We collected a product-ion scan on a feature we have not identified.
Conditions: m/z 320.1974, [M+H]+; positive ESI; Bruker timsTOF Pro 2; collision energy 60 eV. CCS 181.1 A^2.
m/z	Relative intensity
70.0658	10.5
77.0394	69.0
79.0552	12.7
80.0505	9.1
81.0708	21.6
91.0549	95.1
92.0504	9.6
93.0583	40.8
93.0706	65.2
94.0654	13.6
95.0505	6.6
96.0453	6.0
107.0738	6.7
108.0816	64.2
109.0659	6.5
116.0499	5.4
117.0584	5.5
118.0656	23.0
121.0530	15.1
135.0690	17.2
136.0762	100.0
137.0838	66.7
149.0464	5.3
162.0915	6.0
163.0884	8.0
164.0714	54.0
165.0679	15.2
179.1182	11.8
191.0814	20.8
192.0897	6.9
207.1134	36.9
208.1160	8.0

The [M+H]+ assignment implies a neutral mass of 320.1974 - 1.0073 = 319.1901 Da.
Candidates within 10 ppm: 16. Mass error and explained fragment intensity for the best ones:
C10H25N9OS -0.5 ppm, 92%
C17H25N3O3 +1.7 ppm, 99%
C10H22FN9O2 +6.5 ppm, 86%
Best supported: C17H25N3O3, mass error +1.7 ppm, RDBE 7.
Explaining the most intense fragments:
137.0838 C8H11NO+, loss of C9H15N2O2
136.0762 C8H10NO+, loss of C9H16N2O2
108.0816 C7H10N+, loss of C10H16N2O3
93.0706 C7H9+, loss of C10H17N3O3
77.0394 C6H5+, loss of C11H21N3O3
Cleaved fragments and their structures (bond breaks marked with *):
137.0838 *c1cc(C(C)C)[nH]c(=O)c1
136.0762 *c1cc(C(C)C)[nH]c(=O)c1
Everything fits 4-[2-hydroxy-6-(propan-2-yl)pyridine-4-carbonyl]-3-(2-methylpropyl)piperazin-2-one, C17H25N3O3, SMILES CC(C)CC1C(=O)NCCN1C(=O)c1cc(C(C)C)[nH]c(=O)c1.
